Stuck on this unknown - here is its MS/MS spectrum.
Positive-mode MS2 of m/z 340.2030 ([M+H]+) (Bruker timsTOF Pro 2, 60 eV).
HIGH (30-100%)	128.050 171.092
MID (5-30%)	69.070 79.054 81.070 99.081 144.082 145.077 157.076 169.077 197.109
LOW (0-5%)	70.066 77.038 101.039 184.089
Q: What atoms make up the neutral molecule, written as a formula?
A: C20H25N3O2
Q: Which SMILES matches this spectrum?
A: CC1COCCC1C(=O)N1CCN(c2ccc3ccccc3n2)CC1
